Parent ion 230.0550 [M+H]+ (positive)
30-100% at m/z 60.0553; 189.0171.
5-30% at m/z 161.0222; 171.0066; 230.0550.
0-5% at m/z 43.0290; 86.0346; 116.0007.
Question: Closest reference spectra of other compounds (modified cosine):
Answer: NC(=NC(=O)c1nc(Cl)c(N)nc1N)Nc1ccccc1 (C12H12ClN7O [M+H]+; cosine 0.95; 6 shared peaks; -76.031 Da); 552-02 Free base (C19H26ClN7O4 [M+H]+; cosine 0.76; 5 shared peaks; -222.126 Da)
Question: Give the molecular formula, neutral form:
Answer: C6H8ClN7O
Question: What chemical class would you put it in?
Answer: Diazines / Pyrazines
Question: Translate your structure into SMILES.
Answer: NC(N)=NC(=O)c1nc(Cl)c(N)nc1N
Question: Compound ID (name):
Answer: Amiloride
Question: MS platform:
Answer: Orbitrap ID-X
Question: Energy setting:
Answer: NCE 30
